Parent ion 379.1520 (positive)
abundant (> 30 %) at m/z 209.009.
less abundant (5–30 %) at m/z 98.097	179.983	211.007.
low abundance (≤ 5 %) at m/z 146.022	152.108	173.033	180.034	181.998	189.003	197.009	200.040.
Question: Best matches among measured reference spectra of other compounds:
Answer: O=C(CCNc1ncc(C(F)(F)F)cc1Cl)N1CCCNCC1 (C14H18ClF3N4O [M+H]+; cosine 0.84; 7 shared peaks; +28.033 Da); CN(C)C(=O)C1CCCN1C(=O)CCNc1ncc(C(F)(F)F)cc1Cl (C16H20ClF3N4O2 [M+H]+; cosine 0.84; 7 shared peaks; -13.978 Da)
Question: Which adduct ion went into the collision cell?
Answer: [M+H]+
Question: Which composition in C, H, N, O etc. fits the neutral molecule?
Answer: C16H22ClF3N4O
Question: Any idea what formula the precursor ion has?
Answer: C16H23ClF3N4O+
Question: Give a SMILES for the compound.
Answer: CNCC1CCCN(C(=O)CCNc2ncc(C(F)(F)F)cc2Cl)C1
Question: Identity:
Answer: 3-{[3-chloro-5-(trifluoromethyl)pyridin-2-yl]amino}-1-{3-[(methylamino)methyl]piperidin-1-yl}propan-1-one
Question: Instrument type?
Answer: Bruker timsTOF Pro 2
Question: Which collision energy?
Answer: 60 eV
Question: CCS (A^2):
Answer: 178.6
